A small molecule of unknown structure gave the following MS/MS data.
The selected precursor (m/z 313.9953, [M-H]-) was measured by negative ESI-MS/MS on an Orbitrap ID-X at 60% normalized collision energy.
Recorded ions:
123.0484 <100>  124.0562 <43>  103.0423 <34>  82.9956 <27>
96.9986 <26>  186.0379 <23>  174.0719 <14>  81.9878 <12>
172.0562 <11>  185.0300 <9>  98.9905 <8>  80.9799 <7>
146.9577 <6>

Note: [M-H]- assumed; M = 313.9953 + 1.0073 = 315.0026 Da.
There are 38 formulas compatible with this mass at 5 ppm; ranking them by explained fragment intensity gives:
C12H10FNO4S2 -3.0 ppm, 100%
C8H15ClN3O2PS2 -1.9 ppm, 92%
C9H8F3NO6S +0.4 ppm, 90%
Best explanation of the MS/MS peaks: C12H10FNO4S2 (-3.0 ppm, RDBE 8).
Given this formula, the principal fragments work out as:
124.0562 C7H7FN-, loss of C5H2O4S2
123.0484 C7H6FN-, loss of C5H3O4S2
103.0423 C7H5N-, loss of C5H4FO4S2
82.9956 C4H3S-, loss of C8H6FNO4S
81.9878 C4H2S-, loss of C8H7FNO4S
Spectrum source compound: Cc1ccc(F)c(NS(=O)(=O)c2ccsc2)c1C(=O)O, C12H10FNO4S2.
Some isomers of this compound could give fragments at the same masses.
